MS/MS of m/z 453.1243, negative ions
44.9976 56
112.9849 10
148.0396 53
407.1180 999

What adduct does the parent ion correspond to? [M+HCOO]-. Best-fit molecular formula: C21H20N4O3S. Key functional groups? amide, benzene ring, thiophene, pyrazole. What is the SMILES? O=C(Cn1c(=O)oc2ccccc21)NCCn1nc(-c2cccs2)cc1C1CC1. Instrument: Orbitrap ID-X. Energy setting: NCE 15%.
